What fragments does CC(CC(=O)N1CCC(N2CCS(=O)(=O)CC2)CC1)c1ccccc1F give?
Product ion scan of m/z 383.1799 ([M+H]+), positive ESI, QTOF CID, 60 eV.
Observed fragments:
123.0610	100
103.0553	65
84.0817	24
109.0453	16
77.0397	13
83.0300	3
